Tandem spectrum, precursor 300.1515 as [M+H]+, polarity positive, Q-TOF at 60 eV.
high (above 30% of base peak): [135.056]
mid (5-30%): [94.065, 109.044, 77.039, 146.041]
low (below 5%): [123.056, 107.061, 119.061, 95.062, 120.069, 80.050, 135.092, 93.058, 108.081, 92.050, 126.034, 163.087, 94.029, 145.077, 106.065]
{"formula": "C17H18FN3O", "smiles": "Cn1cc(C(=O)N2CCc3cc(F)ccc32)c(C2CCC2)n1"}
